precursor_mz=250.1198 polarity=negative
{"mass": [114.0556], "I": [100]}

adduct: [M-H]-
candidate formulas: C12H17N3O3 (+0.3 ppm), C10H19F2N3S (+1.2 ppm), C10H22NO4P (-6.2 ppm), C12H20ClF2N (+7.3 ppm); 8 CHNOPSFCl formulas within 10 ppm
formula: C12H17N3O3
precursor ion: C12H16N3O3-
smiles: CCn1ccc(CC(=O)N2CCCC2C(=O)O)n1
instrument: Bruker timsTOF Pro 2
collision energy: 40 eV
ccs: 165.3
